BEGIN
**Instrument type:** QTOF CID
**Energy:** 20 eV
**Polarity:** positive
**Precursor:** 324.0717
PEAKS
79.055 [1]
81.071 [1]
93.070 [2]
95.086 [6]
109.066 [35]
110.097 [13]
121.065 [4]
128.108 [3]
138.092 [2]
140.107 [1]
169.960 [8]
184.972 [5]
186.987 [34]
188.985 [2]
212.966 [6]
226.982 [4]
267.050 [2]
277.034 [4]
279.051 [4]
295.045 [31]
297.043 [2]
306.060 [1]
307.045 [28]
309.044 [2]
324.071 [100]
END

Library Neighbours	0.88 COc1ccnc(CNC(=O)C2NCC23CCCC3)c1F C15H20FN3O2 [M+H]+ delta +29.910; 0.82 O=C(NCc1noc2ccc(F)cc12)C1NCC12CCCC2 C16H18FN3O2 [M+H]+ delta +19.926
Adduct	[M+H]+
Formula	C14H18BrN3O
Precursor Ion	C14H19BrN3O+
Fragments	295.045 C13H16BrN2O+, 186.987 C6H8BrN2+, 109.066 C7H9O+
Rdbe	7
Smiles	O=C(NCc1ccc(Br)cn1)C1NCC12CCCC2
